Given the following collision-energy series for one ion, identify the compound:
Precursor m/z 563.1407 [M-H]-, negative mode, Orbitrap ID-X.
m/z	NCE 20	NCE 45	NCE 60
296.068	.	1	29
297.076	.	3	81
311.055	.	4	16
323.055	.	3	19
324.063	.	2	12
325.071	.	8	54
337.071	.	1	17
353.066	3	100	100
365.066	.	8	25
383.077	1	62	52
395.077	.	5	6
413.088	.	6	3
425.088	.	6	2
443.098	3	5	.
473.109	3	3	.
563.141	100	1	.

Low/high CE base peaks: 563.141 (C26H27O14-) / 353.066 (C19H13O7-).
{"fragments": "383.077 C20H15O8-; 365.066 C20H13O7-; 353.066 C19H13O7-; 337.071 C19H13O6-; 325.071 C18H13O6-; 324.063 C18H12O6-; 323.055 C18H11O6-; 311.055 C17H11O6-", "formula": "C26H28O14", "class": "Flavonoids / Flavonoid glycosides", "np_class": "Shikimates and Phenylpropanoids / Flavonoids / Flavones", "smiles": "O=c1cc(-c2ccc(O)cc2)oc2c(C3OC(CO)C(O)C(O)C3O)c(O)c(C3OCC(O)C(O)C3O)c(O)c12", "name": "Vicenin-1", "reported_from": "Passiflora incarnata, Vicia faba, among others"}
